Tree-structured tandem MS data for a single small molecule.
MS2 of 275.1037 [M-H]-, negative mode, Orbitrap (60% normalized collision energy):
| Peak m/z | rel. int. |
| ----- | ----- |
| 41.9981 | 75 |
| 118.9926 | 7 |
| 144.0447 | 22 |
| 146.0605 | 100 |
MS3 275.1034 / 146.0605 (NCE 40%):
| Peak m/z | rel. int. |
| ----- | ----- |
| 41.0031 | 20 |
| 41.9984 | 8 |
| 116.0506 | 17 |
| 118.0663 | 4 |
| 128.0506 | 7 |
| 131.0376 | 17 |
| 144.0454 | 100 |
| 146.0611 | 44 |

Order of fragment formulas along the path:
C14H15N2O4-, minus C5H7NO3 gives C9H8NO-
Formula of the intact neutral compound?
C14H16N2O4
Can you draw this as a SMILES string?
c12cc(C(=O)NCCCC(=O)O)ccc1NC(=O)CC2
